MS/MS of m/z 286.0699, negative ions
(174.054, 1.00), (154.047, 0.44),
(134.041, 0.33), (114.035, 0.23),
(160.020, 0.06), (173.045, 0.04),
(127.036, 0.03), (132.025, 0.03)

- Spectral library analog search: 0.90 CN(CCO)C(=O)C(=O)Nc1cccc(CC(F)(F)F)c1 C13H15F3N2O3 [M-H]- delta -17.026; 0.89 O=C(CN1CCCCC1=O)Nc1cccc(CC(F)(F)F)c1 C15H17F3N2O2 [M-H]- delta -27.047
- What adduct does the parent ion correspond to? [M-H]-
- Neutral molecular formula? C13H12F3NO3
- Can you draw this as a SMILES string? Cc1ccc(NC(=O)C2CC2C(=O)O)cc1C(F)(F)F
- Exam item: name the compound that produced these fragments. 2-{[4-methyl-3-(trifluoromethyl)phenyl]carbamoyl}cyclopropane-1-carboxylic acid
- Instrument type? Bruker timsTOF Pro 2
- CE: 60 eV
- Collision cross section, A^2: 168.9
